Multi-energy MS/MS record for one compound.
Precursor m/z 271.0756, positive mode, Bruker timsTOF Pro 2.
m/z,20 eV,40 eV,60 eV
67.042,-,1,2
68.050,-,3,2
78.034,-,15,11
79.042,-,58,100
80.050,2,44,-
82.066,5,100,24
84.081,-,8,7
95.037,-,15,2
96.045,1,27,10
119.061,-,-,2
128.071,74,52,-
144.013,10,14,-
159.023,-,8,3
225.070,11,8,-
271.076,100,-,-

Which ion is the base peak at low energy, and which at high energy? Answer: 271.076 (C11H15N2O4S+) and 79.042 (C5H5N+), respectively.
1. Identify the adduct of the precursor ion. [M+H]+
2. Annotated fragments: 225.070 C10H13N2O2S+, 144.013 C5H6NO2S+, 128.071 C6H10NO2+, 96.045 C5H6NO+, 95.037 C5H5NO+, 82.066 C5H8N+, 80.050 C5H6N+, 79.042 C5H5N+
3. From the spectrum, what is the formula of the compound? C11H14N2O4S
4. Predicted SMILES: c1ncccc1S(=O)(=O)N1C(C)CCC1C(=O)O
5. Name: rac-(2R,5R)-5-methyl-1-(pyridine-3-sulfonyl)pyrrolidine-2-carboxylic acid
